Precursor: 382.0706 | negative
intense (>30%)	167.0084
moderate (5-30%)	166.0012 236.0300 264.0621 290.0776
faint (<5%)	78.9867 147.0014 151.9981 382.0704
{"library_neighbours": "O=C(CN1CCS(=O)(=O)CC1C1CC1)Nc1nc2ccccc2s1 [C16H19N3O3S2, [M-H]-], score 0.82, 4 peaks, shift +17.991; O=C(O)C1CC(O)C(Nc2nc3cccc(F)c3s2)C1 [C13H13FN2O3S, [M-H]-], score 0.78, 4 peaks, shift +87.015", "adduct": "[M-H]-", "candidate_formulas": "C11H21F3NO6PS (-0.1 ppm), C16H18FN3O3S2 (+1.3 ppm), C11H13F4N7O2S (-2.3 ppm), C10H18ClF4N5O2S (-7.1 ppm); 161 CHNOPSFCl formulas within 10 ppm", "formula": "C16H18FN3O3S2", "fragments": "290.0776 C14H13FN3OS-, 264.0621 C12H11FN3OS-, 236.0300 C10H7FN3OS-, 167.0084 C7H4FN2S-", "rdbe": "9", "groups": "amide, sulfone, tertiary amine, benzene ring, thiazole, aryl fluoride", "smiles": "O=C(CN(C1CC1)C1CCS(=O)(=O)C1)Nc1nc2ccc(F)cc2s1", "instrument": "Bruker timsTOF Pro 2", "collision_energy": "40 eV", "ccs": "189.2"}
